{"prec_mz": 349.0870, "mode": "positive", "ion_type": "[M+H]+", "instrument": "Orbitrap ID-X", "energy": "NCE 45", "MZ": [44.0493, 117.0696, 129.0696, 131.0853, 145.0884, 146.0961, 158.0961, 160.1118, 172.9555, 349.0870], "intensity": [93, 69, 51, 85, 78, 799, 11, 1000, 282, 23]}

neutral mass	348.0796
formula	C18H18Cl2N2O
name	BPR1M97
smiles	CN1CCc2ccccc2C1CNC(=O)c1ccc(Cl)c(Cl)c1
